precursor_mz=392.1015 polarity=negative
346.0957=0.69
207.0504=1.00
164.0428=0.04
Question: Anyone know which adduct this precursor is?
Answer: [M+HCOO]-
Question: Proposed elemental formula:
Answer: C13H16F3N5OS
Question: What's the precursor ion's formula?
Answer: C14H17F3N5O3S-
Question: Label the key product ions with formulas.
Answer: 346.0957 C13H15F3N5OS-; 207.0504 C6H6F3N4O-
Question: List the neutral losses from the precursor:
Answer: CH2O2 (formic acid from the adduct) to 346.0957
Question: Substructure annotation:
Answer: urea, pyrazole, thiazole, trifluoromethyl
Question: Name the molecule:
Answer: 3-[2-(5-ethyl-1,3-thiazol-2-yl)ethyl]-1-[1-(2,2,2-trifluoroethyl)-1H-pyrazol-4-yl]urea
Question: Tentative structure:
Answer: CCc1cnc(CCNC(=O)Nc2cnn(CC(F)(F)F)c2)s1
Question: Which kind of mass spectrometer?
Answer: Bruker timsTOF Pro 2
Question: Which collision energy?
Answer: 20 eV
Question: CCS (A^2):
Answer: 190.5
